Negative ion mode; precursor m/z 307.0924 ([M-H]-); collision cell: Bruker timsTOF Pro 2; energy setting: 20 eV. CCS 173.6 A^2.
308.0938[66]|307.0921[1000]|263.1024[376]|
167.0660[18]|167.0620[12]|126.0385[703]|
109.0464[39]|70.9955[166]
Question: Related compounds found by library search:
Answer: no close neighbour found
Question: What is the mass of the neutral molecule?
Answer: 308.0995
Question: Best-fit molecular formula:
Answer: C15H17FN2O2S
Question: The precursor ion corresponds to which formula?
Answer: C15H16FN2O2S-
Question: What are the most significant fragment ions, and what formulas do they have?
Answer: 263.1024 C14H16FN2S-; 126.0385 C6H8NS-; 109.0464 C7H6F-
Question: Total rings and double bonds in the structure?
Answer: 8
Question: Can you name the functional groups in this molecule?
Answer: carboxylic acid; tertiary amine; benzene ring; thiazole; aryl fluoride
Question: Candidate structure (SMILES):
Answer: CCc1nc(CN(C)Cc2ccc(F)cc2C(=O)O)cs1
